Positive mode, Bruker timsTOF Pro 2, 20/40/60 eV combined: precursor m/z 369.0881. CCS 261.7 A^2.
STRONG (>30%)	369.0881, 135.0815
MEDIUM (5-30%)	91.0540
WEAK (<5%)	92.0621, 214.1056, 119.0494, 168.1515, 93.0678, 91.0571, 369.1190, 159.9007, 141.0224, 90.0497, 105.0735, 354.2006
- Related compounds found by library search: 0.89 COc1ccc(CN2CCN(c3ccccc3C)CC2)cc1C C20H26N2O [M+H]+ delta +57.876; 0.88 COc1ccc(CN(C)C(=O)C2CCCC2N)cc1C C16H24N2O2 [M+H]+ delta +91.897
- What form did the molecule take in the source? [M+Na]+
- Composition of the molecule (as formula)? C17H18N2O4S
- Major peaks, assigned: 135.0815 C9H11O+, 119.0494 C8H7O+, 92.0621 C7H8+, 91.0540 C7H7+
- Diagnostic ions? 91.0540 = benzyl/tropylium
- What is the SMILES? COc1ccc(CNS(=O)(=O)Cc2noc3ccccc23)cc1C
